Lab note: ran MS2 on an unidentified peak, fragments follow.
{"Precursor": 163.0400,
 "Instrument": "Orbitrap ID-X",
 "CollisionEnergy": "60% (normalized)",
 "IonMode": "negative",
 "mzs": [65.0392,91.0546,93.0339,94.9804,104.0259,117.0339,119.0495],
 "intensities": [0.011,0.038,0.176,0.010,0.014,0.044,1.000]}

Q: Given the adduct [M-H]-, what is the neutral mass? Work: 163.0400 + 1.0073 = 164.0473 Da.
3 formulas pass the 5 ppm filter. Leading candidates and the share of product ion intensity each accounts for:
C9H8O3 -0.4 ppm, 7%
C7H10F2S +0.9 ppm, 4%
C4H9ClN4O +4.8 ppm, 0%
C9H8O3 explains m/z 117.0339 as C8H5O-, a fragment for which C7H10F2S has no subformula.
The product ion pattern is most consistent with C9H8O3 (mass error -0.4 ppm, RDBE 6).
What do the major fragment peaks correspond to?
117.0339 C8H5O-, loss of formic acid (or H2O + CO) (CH2O2)
91.0546 C7H7-, loss of C2O3
Natural-product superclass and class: Shikimates and Phenylpropanoids / Phenylpropanoids (C6-C3) / Cinnamic acids and derivatives
Biological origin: Olea europaea, Vitis vinifera, Malus pumila, Malus domestica and 292 more
Here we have p-coumaric acid, C9H8O3, whose SMILES is O=C(O)C=Cc1ccc(O)cc1.
